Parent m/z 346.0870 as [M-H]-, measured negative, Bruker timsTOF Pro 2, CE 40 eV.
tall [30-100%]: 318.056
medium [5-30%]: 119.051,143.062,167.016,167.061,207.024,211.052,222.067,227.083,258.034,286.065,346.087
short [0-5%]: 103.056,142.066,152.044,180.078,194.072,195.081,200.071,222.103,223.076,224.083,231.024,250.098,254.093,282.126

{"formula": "C16H17N3O4S", "groups": "ester; methoxy; aniline nitrogen; sulfonamide; benzene ring; imidazole", "smiles": "C=Cc1ccc(S(=O)(=O)Nc2nc3n(c2C(=O)OC)CCC3)cc1", "name": "methyl 2-(4-ethenylbenzenesulfonamido)-5H,6H,7H-pyrrolo[1,2-a]imidazole-3-carboxylate"}
